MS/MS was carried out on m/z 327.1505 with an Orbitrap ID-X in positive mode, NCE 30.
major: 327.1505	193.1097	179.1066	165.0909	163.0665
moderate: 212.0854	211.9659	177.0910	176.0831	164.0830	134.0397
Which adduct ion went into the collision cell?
[M+H]+
Parent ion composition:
C16H21F2N2O3+
Give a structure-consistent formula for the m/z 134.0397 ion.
C8H5FN+
Based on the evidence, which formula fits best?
C16H20F2N2O3
What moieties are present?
amide, tertiary amine, benzene ring, morpholine, aryl fluoride
Proposed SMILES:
O=C(C1CN(Cc2ccc(F)c(F)c2)CCO1)N1CCOCC1
